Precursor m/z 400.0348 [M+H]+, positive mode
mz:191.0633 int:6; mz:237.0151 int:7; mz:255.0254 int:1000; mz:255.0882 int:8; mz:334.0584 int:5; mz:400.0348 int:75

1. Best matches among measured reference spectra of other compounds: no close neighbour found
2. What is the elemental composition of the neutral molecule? C16H15ClFN3O2S2
3. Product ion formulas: 255.0254 C10H11N2O2S2+
4. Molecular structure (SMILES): Cc1cc(-c2c(C)sc(C)c2S(=O)(=O)Nc2ccc(F)c(Cl)c2)n[nH]1
5. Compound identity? N-(3-chloro-4-fluorophenyl)-2,5-dimethyl-4-(3-methyl-1H-pyrazol-5-yl)thiophene-3-sulfonamide
6. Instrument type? Orbitrap ID-X
7. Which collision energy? NCE 20%
